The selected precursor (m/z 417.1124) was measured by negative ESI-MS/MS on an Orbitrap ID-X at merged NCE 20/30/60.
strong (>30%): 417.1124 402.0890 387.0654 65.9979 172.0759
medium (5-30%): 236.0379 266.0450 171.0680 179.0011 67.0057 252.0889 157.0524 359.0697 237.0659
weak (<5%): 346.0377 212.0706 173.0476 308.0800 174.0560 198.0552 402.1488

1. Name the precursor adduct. [M-H]-
2. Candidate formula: C20H22N2O6S
3. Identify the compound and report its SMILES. COc1cc(NS(=O)(=O)c2ccc(-c3c(C)noc3C)cc2)cc(OC)c1OC
4. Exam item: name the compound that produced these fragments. 4-(3,5-DIMETHYL-1,2-OXAZOL-4-YL)-N-(3,4,5-TRIMETHOXYPHENYL)BENZENE-1-SULFONAMIDE
